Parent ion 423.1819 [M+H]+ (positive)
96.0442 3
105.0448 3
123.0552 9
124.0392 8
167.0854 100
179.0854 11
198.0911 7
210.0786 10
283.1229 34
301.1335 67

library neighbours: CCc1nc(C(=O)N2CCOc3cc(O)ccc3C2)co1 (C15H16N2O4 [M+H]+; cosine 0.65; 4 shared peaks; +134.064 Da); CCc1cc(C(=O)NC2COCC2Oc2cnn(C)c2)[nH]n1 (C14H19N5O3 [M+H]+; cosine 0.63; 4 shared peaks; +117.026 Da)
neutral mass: 422.1743
candidate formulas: C15H33ClFN2O6P (-0.6 ppm), C26H22N4O2 (+0.8 ppm), C14H33F2N4O2PS2 (-1.0 ppm), C15H30ClF3N4O2S (+3.8 ppm); 86 CHNOPSFCl formulas within 5 ppm
formula: C26H22N4O2
rdbe: 18
smiles: O=C(NC(c1ccccc1)C(NC(=O)c1ccccn1)c1ccccc1)c1ccccn1
instrument: Orbitrap ID-X
collision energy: 30% (normalized)
